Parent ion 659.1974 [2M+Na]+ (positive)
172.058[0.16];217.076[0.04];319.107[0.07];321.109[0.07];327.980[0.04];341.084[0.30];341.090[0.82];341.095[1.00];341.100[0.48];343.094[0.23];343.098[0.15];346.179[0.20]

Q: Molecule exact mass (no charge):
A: 318.1038
Q: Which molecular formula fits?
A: C16H18N2O3S
Q: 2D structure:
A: Cc1ccc(S(=O)(=O)N2CC(C)Oc3ncccc32)c(C)c1
Q: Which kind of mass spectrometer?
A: Bruker timsTOF Pro 2
Q: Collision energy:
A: 40 eV
Q: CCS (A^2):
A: 250.7
